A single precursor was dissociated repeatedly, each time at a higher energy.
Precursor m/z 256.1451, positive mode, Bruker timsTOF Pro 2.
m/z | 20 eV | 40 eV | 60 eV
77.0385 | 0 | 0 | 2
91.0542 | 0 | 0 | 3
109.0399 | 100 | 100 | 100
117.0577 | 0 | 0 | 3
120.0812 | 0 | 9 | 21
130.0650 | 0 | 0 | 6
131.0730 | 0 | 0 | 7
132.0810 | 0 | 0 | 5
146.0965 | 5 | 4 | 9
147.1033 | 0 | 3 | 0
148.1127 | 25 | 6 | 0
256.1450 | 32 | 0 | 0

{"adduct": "[M+H]+", "formula": "C15H17N3O", "name": "6-methyl-1-(3-methyl-1H-pyrazole-5-carbonyl)-1,2,3,4-tetrahydroquinoline", "smiles": "c12ccc(C)cc1CCCN2C(=O)c1cc(C)n[nH]1"}
